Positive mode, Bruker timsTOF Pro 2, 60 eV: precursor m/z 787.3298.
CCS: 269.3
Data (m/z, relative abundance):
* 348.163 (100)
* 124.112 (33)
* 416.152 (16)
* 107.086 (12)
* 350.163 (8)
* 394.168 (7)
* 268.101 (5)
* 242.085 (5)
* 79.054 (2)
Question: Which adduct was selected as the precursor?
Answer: [2M+H]+
Question: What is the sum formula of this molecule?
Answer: C20H27NO5S
Question: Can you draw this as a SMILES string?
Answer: C(C(=O)N1C(C(=O)O)CC2CCCCC21)S(=O)(=O)CCCc1ccccc1
Question: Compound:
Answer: 1-[2-(3-phenylpropanesulfonyl)acetyl]-octahydro-1H-indole-2-carboxylic acid
